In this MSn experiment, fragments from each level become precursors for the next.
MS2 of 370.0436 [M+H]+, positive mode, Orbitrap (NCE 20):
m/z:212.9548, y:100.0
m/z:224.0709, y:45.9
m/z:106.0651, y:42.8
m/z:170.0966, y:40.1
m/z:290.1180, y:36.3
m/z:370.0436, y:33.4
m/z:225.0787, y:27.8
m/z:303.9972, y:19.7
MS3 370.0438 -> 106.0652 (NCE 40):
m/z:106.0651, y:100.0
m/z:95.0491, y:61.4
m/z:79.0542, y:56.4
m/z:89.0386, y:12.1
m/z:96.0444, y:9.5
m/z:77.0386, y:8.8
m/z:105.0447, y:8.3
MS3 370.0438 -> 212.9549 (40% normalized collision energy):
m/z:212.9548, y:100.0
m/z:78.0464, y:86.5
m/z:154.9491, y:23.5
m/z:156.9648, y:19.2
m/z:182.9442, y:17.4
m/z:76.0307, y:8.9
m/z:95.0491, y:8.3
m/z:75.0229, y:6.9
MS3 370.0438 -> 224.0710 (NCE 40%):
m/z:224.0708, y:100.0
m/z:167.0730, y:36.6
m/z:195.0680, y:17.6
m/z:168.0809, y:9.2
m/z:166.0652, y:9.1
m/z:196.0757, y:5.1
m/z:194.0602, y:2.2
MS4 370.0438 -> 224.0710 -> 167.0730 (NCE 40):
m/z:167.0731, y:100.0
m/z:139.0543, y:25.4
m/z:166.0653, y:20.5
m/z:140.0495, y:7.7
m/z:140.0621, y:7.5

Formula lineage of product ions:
C19H17BrNO2+ -(C12H9BrO2)-> C7H8N+
C19H17BrNO2+ -(C11H11N)-> C8H6BrO2+
C19H17BrNO2+ -(C5H7Br)-> C14H10NO2+ -(C2HO2)-> C12H9N+
Question: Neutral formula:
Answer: C19H16BrNO2
Question: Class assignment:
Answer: Hydroquinolines
Question: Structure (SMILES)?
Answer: Brc1cc2c(cc1C1Nc3ccccc3C3C=CCC31)OCO2
